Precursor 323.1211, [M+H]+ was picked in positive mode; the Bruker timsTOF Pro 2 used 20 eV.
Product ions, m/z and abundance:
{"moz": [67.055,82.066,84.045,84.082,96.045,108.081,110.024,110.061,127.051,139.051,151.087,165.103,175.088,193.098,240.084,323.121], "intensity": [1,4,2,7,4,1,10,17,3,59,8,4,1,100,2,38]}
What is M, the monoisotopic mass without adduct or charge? 322.1129. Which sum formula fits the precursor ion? C16H17F2N2O3+. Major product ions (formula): 139.051 C6H7N2O2+, 84.082 C5H10N+, 82.066 C5H8N+. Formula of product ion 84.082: C5H10N+. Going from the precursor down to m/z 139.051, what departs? C10H10F2O. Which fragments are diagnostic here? 84.082 = tetrahydropyridinium (piperidine type). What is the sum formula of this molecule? C16H16F2N2O3. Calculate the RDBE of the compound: 9. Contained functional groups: amide, benzene ring, piperidine, aryl fluoride. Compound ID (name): 4-(2,4-difluorophenoxy)-1-(5-methyl-1,2-oxazole-3-carbonyl)piperidine. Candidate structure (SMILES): Cc1cc(C(=O)N2CCC(Oc3ccc(F)cc3F)CC2)no1.
